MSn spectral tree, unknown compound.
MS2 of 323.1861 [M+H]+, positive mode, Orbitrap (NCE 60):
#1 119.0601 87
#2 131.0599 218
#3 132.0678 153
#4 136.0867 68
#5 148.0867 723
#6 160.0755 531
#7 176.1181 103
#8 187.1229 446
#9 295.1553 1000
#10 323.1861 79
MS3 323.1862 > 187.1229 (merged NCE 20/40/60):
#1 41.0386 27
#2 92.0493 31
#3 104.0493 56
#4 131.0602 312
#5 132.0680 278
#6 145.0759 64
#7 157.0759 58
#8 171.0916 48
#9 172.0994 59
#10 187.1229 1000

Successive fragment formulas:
C19H23N4O+ -(C7H8N2O)-> C12H15N2+
{"formula": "C19H22N4O", "smiles": "O=c1cccc2n1CC1CC2CN(c2cc(C3CCC3)ncn2)C1"}
